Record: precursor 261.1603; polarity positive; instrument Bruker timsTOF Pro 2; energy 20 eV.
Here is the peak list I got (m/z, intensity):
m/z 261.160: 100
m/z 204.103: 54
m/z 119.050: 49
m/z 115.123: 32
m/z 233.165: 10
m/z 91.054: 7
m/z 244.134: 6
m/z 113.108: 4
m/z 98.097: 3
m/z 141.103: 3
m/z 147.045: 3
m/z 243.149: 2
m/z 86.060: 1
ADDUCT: [M+H]+
NEUTRAL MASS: 260.1525
PRECURSOR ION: C15H21N2O2+
FORMULA: C15H20N2O2
RDBE: 7
GROUPS: amide; secondary amine; benzene ring; piperazine
SMILES: CC1CN(C(=O)C2Cc3ccccc3O2)CC(C)N1
